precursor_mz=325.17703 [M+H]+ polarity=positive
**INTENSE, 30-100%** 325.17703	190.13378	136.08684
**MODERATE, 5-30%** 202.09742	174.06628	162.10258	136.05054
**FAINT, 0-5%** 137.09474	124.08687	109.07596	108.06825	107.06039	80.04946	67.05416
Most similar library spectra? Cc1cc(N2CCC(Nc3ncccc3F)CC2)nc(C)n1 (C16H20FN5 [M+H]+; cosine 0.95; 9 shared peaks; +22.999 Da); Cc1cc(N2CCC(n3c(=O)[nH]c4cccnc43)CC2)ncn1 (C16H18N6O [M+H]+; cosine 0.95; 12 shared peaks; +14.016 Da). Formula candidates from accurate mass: C17H20N6O (-0.3 ppm), C9H22ClFN10 (-1.2 ppm), C14H29O6P (-1.3 ppm), C12H20F4N6 (+3.7 ppm), C16H33ClS2 (-4.5 ppm); 19 CHNOPSFCl formulas within 5 ppm. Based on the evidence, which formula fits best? C17H20N6O. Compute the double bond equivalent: 11. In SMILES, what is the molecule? C(C)c1cc(N2CCC(n3c(=O)[nH]c4cccnc43)CC2)ncn1. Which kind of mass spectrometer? Orbitrap ID-X. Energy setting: stepped or merged NCE 20/45/60.
